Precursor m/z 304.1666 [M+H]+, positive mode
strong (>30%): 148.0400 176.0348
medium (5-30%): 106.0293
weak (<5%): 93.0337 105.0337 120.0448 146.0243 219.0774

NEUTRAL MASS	303.1583
CANDIDATE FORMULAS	C16H21N3O3 (+3.4 ppm), C13H25ClF3NO (+5.4 ppm), C10H22N7O2P (+6.8 ppm), C16H24ClF2N (+9.2 ppm); 22 CHNOPSFCl formulas within 10 ppm
FORMULA	C16H21N3O3
NAME	8-(2-ethyl-4-methylpiperazine-1-carbonyl)-3,4-dihydro-2H-1,4-benzoxazin-3-one
SMILES	CCC1CN(C)CCN1C(=O)c1cccc2c1OCC(=O)N2
INSTRUMENT	Bruker timsTOF Pro 2
COLLISION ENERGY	40 eV
CCS	172.1
